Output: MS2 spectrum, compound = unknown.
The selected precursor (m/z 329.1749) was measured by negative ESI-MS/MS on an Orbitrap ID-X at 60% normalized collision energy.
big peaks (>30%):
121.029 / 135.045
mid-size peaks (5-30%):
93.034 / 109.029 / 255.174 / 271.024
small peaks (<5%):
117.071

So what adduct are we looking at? [M-H]-. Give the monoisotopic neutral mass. 330.1831. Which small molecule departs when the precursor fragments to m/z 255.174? C2H2O3. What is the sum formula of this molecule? C20H26O4. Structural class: Diarylheptanoids / Linear diarylheptanoids. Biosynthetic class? Shikimates and Phenylpropanoids > Diarylheptanoids. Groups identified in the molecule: phenol; alcohol; methoxy; benzene ring. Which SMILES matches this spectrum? c1(CCC(O)CC(O)CCc2ccccc2)ccc(O)c(OC)c1. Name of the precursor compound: 1-(4-hydroxy-3-methoxyphenyl)-7-phenylheptane-3,5-diol. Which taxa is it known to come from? Alpinia officinarum.
